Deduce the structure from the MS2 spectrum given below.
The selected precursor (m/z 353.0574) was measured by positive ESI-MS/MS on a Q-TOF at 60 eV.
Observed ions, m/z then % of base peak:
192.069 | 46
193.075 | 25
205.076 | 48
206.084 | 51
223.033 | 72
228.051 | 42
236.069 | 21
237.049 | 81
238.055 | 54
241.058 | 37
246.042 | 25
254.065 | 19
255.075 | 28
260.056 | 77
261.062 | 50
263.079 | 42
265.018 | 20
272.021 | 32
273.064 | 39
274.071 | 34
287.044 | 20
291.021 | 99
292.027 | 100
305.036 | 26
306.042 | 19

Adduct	[M+H]+
Neutral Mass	352.0493
Precursor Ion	C16H12F3N2O2S+
Fragments	291.021 C14H6F3N2S+, 261.062 C14H8F3N2+, 192.069 C13H8N2+
Formula	C16H11F3N2O2S
Rdbe	11
Groups	carboxylic acid; nitrile; thioether; benzene ring; pyridine; trifluoromethyl
Smiles	c1cc(-c2cc(C(F)(F)F)c(C#N)c(SCC(=O)O)n2)ccc1C
